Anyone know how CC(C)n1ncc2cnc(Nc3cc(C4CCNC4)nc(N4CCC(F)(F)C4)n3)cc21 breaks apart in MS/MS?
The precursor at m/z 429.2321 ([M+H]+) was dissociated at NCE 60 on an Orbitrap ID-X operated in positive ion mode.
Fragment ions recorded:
358.1586 <100.0>,
356.1432 <97.2>,
94.0647 <54.0>,
238.1088 <47.3>,
370.1589 <44.9>,
400.2063 <43.4>,
226.1090 <38.5>,
197.0882 <38.4>
